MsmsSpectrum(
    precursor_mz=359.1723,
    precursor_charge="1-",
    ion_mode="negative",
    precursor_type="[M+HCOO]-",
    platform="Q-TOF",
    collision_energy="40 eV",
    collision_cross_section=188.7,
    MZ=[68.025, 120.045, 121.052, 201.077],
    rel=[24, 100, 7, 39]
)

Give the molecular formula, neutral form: C17H22N4O2. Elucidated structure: O=C(NCc1cn(C2CCCCCC2O)nn1)c1ccccc1. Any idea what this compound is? rac-N-({1-[(1R,2R)-2-hydroxycycloheptyl]-1H-1,2,3-triazol-4-yl}methyl)benzamide.
